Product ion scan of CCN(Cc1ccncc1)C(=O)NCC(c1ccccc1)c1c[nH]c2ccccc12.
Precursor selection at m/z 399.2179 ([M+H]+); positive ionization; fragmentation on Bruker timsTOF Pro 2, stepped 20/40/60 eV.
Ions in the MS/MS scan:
m/z	relative abundance (%)
80.050	17
92.050	100
135.092	83
137.107	13
163.087	25
220.113	62
282.161	37
399.218	87
CCS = 196.4
